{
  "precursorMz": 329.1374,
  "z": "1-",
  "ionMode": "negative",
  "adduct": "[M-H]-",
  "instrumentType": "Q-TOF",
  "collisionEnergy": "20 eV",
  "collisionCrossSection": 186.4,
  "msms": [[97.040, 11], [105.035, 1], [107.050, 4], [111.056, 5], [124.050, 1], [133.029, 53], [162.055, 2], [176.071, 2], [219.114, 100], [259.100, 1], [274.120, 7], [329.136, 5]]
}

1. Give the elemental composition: C15H18N6O3
2. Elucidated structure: COc1ccccc1C(=O)N1CCN(C(=O)Cn2cnnn2)CC1
3. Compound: 1-[4-(2-methoxybenzoyl)piperazin-1-yl]-2-(1H-1,2,3,4-tetrazol-1-yl)ethan-1-one
